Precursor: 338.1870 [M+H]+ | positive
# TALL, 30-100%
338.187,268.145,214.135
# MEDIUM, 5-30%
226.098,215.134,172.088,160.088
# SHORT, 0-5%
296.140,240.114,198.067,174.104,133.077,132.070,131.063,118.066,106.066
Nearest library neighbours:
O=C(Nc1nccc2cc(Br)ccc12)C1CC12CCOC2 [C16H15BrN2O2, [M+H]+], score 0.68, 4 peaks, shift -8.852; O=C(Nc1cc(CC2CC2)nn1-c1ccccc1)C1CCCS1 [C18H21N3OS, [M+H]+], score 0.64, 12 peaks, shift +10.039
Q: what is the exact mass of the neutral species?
337.1790
Formulas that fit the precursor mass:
C20H23N3O2 (+2.1 ppm), C12H27N5O4S (+4.0 ppm), C15H23F4N3O (+5.9 ppm), C13H28FN5S2 (+8.0 ppm), C18H22F3N3 (+9.3 ppm); 30 CHNOPSFCl formulas within 10 ppm
Predicted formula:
C20H23N3O2
What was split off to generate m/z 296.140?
C3H6
Detected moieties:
amide; benzene ring; pyrazole
Inferred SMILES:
O=C(Nc1cc(CC2CC2)nn1-c1ccccc1)C1CC12CCOC2
Which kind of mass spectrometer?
Bruker timsTOF Pro 2
CE:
20/40/60 eV combined
CCS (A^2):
185.3
